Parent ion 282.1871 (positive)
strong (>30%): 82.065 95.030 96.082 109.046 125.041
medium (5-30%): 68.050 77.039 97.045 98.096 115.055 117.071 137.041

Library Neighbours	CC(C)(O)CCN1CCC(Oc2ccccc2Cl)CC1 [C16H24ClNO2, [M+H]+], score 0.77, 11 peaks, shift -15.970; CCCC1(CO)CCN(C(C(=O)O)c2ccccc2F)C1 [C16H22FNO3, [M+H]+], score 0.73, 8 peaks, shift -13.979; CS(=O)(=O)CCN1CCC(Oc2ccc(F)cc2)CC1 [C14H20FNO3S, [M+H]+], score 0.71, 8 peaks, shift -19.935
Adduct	[M+H]+
Formula	C16H24FNO2
Precursor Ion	C16H25FNO2+
Fragments	125.041 C7H6FO+, 109.046 C7H6F+, 95.030 C6H4F+
Diagnostic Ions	109.046 = fluorobenzyl; 77.039 = phenyl
Smiles	CC(C)(O)CCN1CCC(Oc2cccc(F)c2)CC1
Name	4-[4-(3-fluorophenoxy)piperidin-1-yl]-2-methylbutan-2-ol
Instrument	Bruker timsTOF Pro 2
Collision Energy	60 eV
Ccs	169.7
